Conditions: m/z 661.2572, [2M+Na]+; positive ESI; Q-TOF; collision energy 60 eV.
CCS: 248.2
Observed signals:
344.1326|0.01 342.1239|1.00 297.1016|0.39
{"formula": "C16H18FN3O3", "precursor_ion": "C32H36F2N6NaO6+"}
